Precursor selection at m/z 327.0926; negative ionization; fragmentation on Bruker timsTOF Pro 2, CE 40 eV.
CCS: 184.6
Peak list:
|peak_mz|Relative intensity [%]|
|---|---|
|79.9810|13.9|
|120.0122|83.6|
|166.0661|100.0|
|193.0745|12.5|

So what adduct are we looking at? [M-H]-. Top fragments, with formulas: 120.0122 C3H6NO2S-, 79.9810 H2NO2S-. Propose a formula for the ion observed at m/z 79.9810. H2NO2S-. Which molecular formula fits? C16H16N4O2S. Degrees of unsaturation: 11. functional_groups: sulfonamide; benzene ring. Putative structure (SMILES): O=S(=O)(NCc1cn(-c2cccc3ccccc23)nn1)C1CC1.
